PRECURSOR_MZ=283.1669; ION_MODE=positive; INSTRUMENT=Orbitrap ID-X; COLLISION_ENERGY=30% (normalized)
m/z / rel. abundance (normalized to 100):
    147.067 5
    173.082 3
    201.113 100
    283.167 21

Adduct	[M+H]+
Neutral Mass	282.1593
Precursor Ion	C15H19N6+
Fragments	201.113 C11H13N4+, 173.082 C9H9N4+, 147.067 C7H7N4+
Formula	C15H18N6
Rdbe	10
Groups	piperidine; pyrazole; pyrimidine
Smiles	Cc1cnn(C2CCCN(c3ncnc4[nH]ccc34)C2)c1
